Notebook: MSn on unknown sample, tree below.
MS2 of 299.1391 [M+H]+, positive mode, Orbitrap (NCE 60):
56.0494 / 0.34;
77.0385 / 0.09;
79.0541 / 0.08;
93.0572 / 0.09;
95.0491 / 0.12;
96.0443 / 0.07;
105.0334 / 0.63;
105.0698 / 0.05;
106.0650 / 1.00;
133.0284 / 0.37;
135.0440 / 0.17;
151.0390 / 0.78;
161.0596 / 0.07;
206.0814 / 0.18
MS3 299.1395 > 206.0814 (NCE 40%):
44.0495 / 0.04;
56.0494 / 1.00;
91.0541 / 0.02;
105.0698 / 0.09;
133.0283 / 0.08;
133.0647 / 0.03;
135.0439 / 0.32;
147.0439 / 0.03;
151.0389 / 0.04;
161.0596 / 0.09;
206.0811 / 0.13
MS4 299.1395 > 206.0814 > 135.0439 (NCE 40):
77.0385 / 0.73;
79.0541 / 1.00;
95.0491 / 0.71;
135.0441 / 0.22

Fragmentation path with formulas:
C17H19N2O3+ -(C6H7N)-> C11H12NO3+ -(C3H5NO)-> C8H7O2+
Elemental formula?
C17H18N2O3
What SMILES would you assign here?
O=C(O)c1cccc2c1OCCN(CCc1cccnc1)C2
Library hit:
4-[2-(pyridin-3-yl)ethyl]-2,3,4,5-tetrahydro-1,4-benzoxazepine-9-carboxylic acid
